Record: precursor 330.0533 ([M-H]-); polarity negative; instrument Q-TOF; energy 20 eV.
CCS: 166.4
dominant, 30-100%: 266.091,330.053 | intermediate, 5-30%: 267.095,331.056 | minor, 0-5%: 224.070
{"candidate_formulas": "C9H18ClN3O6S (+0.3 ppm), C8H15F5NO5P (-0.7 ppm), C21H8F3N (-0.9 ppm), C13H12F3N3O2S (+1.0 ppm), C10H11ClF5N5 (-5.2 ppm); 84 CHNOPSFCl formulas within 10 ppm", "formula": "C13H12F3N3O2S", "precursor_ion": "C13H11F3N3O2S-", "name": "2-methyl-N-(4-methylpyrimidin-2-yl)-4-(trifluoromethyl)benzene-1-sulfonamide", "smiles": "Cc1ccnc(NS(=O)(=O)c2ccc(C(F)(F)F)cc2C)n1"}
